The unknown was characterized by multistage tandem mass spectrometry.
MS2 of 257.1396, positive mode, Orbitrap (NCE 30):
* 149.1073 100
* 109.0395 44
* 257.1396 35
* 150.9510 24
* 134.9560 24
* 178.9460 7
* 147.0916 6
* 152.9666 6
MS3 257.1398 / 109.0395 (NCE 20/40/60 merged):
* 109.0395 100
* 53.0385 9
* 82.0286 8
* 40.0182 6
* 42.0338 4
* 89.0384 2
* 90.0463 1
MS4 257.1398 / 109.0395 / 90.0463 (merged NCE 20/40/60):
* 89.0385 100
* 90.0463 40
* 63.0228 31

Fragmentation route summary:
C14H17N4O+, minus C9H12N2 gives C5H5N2O+
- Precursor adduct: [M+H]+
- Based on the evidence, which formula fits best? C14H16N4O
- Identify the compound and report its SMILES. C(=O)(c1cn[nH]c1C)N1CCCC1c1cccnc1
